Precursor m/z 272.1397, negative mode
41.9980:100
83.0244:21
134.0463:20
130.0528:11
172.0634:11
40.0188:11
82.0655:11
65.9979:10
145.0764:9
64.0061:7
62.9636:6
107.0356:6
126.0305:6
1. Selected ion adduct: [M-H]-
2. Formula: C15H19N3O2
3. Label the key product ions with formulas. 126.0305 C4H4N3O2-; 83.0244 C3H3N2O-; 64.0061 C3N2-; 41.9980 CNO-; 40.0188 C2H2N-
4. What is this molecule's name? Mavacamten
5. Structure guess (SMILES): CC(Nc1cc(=O)n(C(C)C)c(=O)[nH]1)c1ccccc1
6. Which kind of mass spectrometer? Orbitrap ID-X
7. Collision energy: 60% (normalized)
